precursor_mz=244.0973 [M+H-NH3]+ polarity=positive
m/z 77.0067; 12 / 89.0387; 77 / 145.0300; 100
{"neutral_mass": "260.1161", "formula": "C14H16N2O3", "fragments": "145.0300 C9H5O2+; 89.0387 C7H5+", "rdbe": "8", "smiles": "NCC1CN(C(=O)c2cc3ccccc3o2)CCO1", "name": "1-[4-(1-benzofuran-2-carbonyl)morpholin-2-yl]methanamine", "instrument": "Bruker timsTOF Pro 2", "collision_energy": "stepped 20/40/60 eV"}
